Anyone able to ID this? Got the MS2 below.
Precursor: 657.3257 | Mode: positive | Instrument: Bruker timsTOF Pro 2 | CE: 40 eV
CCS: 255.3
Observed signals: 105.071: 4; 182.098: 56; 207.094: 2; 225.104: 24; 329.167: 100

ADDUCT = [2M+H]+
PRECURSOR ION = C38H43F2N4O4+
FORMULA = C19H21FN2O2
RDBE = 10
GROUPS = urea, benzene ring, morpholine, aryl fluoride
NAME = 2-(4-fluorophenyl)-N-(1-phenylethyl)morpholine-4-carboxamide
SMILES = CC(NC(=O)N1CCOC(c2ccc(F)cc2)C1)c1ccccc1
